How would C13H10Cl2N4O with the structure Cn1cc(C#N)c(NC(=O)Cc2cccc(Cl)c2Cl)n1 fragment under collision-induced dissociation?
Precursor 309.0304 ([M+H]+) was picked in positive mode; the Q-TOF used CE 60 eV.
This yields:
mz,intensity
89.0390,7
106.0403,13
108.0436,16
123.0004,44
123.0668,36
124.0080,12
158.9769,100
CCS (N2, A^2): 165.5
